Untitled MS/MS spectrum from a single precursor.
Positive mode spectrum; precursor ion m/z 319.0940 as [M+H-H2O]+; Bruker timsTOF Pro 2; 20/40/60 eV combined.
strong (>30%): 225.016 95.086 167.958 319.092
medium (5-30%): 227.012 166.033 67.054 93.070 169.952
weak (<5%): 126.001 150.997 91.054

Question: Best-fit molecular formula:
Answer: C16H20N2O2S2
Question: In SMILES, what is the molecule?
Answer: C=CCn1c(SCC2(O)CCCCC2)nc2sccc2c1=O
